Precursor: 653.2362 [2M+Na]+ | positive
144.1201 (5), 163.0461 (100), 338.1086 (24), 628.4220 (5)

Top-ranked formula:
C16H17N3O4
Which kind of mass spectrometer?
Bruker timsTOF Pro 2
Energy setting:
60 eV
